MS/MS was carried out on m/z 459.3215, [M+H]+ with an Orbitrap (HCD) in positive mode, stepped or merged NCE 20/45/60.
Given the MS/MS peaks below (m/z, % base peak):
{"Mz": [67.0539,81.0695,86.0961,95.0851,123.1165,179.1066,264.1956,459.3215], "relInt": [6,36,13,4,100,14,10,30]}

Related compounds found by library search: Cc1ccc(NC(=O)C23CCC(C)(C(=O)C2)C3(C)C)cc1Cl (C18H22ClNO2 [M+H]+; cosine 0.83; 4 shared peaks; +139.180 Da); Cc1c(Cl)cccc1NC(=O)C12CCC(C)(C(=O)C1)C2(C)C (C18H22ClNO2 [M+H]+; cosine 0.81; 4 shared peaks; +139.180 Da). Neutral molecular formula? C27H42N2O4. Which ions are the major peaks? 264.1956 C16H26NO2+, 179.1066 C11H15O2+, 123.1165 C9H15+, 95.0851 C7H11+, 86.0961 C5H12N+, 81.0695 C6H9+, 67.0539 C5H7+. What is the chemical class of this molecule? Lipids and lipid-like molecules > Prenol lipids > Monoterpenoids. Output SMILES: C(CCCCNC(=O)C12CCC(C)(C(=O)C1)C2(C)C)NC(=O)C12CCC(C)(C(=O)C1)C2(C)C.
